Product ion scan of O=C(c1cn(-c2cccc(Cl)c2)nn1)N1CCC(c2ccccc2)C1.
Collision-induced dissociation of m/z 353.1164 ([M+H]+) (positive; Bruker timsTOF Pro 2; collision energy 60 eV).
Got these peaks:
{[91.055,100%]; [111.000,50%]; [123.000,30%]; [129.070,27%]; [150.011,66%]; [178.006,49%]; [180.022,50%]}
